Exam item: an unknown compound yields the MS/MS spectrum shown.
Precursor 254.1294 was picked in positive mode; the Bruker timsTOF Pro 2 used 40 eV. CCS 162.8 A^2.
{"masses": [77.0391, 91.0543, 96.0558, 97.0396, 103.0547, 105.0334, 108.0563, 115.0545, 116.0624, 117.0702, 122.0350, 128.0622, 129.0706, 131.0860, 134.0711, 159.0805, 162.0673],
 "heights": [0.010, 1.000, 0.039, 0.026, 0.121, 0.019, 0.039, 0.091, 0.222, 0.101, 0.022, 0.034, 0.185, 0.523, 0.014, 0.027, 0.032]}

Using [M+H]+, the arithmetic 254.1294 - 1.0073 gives 253.1221 Da for M.
Accurate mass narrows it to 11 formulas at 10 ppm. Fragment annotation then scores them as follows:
C12H16FN3O2 -2.1 ppm, 100%
C15H15N3O +2.4 ppm, 100%
C13H20NO2P -4.1 ppm, 94%
C8H12FN9 +8.5 ppm, 96%
Candidate C15H15N3O preferred (+2.4 ppm, RDBE 10); candidates such as C12H16FN3O2 achieve the same coverage only with more heteroatom kinds.
Fragments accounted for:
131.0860 C10H11+, loss of C5H5N3O
129.0706 C10H9+, loss of C5H7N3O
117.0702 C9H9+, loss of C6H7N3O
116.0624 C9H8+, loss of C6H8N3O
115.0545 C9H7+, loss of C6H9N3O
103.0547 C8H7+, loss of C7H9N3O
91.0543 C7H7+, loss of C8H9N3O; benzyl/tropylium
Cleavage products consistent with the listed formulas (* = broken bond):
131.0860 *C1(Cc2ccccc2)CC1
129.0706 *C1(Cc2ccccc2)CC1
91.0543 *Cc1ccccc1
These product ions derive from n1ccncc1NC(=O)C1(Cc2ccccc2)CC1, molecular formula C15H15N3O.
